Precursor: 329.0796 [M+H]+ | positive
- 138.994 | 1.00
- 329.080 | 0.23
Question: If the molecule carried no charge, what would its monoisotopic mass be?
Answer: 328.0727
Question: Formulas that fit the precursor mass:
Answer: C8H17ClN6O4S (+0.8 ppm), C16H13ClN4O2 (-1.2 ppm), C10H14F2N2O8 (+1.5 ppm), C9H18ClF4N2O2P (-2.2 ppm), C15H17ClO6 (+2.9 ppm); 45 CHNOPSFCl formulas within 5 ppm
Question: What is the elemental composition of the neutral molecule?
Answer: C16H13ClN4O2
Question: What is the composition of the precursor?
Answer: C16H14ClN4O2+
Question: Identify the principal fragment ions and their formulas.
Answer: 138.994 C7H4ClO+
Question: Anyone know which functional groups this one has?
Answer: methoxy; benzene ring; aryl chloride
Question: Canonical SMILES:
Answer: c1(C(=O)n2nc(-c3ccc(OC)cc3)nc2N)ccccc1Cl
Question: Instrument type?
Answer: Orbitrap ID-X
Question: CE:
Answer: NCE 20
